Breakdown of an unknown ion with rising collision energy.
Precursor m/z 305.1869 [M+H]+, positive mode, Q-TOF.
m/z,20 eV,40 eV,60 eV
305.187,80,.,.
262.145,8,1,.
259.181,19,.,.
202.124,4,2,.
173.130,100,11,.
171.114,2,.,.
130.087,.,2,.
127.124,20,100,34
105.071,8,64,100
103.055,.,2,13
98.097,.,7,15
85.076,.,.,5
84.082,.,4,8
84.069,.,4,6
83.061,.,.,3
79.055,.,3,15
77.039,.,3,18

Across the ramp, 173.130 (C8H17N2O2+) is the base peak at the low end and 105.071 (C8H9+) at the high end.
What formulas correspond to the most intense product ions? 259.181 C16H23N2O+, 173.130 C8H17N2O2+, 127.124 C7H15N2+, 105.071 C8H9+, 103.055 C8H7+, 98.097 C6H12N+, 79.055 C6H7+, 77.039 C6H5+
State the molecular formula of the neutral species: C17H24N2O3
Molecular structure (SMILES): CCC(C(=O)O)N1CCN(C(=O)Cc2ccc(C)cc2)CC1
So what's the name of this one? 2-{4-[2-(4-methylphenyl)acetyl]piperazin-1-yl}butanoic acid
